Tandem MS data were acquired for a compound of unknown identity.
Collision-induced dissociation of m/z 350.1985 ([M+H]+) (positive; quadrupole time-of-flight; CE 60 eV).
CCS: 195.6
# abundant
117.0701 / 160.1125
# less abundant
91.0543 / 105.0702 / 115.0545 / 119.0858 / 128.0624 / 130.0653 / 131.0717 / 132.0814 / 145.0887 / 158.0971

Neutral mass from [M+H]+: 350.1985 - 1.0073 = 349.1912 Da.
Of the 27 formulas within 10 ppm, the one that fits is C20H23N5O (+2.8 ppm, RDBE 12).
Key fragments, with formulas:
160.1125 C11H14N+, loss of C9H10N4O
132.0814 C9H10N+, loss of C11H14N4O
130.0653 C9H8N+, loss of C11H16N4O
128.0624 C10H8+, loss of C10H16N5O
119.0858 C9H11+, loss of C11H13N5O
117.0701 C9H9+, loss of C11H15N5O
115.0545 C9H7+, loss of C11H17N5O
105.0702 C8H9+, loss of C12H15N5O
91.0543 C7H7+, loss of C13H17N5O; benzyl/tropylium
Bond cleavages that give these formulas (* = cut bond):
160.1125 *C(C)N1CCc2ccccc2C1
132.0814 *N1CCc2ccccc2C1
130.0653 *N1CCc2ccccc2C1
119.0858 *CCc1ccccc1C*
Answer: C20H23N5O, Cc1nn(C)c2ncc(NC(=O)C(C)N3CCc4ccccc4C3)cc12
